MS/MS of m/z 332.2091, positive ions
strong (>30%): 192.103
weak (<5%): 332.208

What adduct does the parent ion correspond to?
[M+H]+
Neutral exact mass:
331.2008
Candidate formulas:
C15H30N3O3P (-2.0 ppm), C9H27ClFN9O (+2.1 ppm), C17H25N5O2 (+3.0 ppm), C22H25N3 (-9.1 ppm); 16 CHNOPSFCl formulas within 10 ppm
Formula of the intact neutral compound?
C17H25N5O2
Output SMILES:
CCc1nc(C(C)NC(=O)c2cc(C)n(C3CCOC3)c2C)n[nH]1
Can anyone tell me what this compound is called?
N-[1-(5-ethyl-1H-1,2,4-triazol-3-yl)ethyl]-2,5-dimethyl-1-(oxolan-3-yl)-1H-pyrrole-3-carboxamide
MS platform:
Bruker timsTOF Pro 2
Which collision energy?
20 eV
Collision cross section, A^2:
186.1
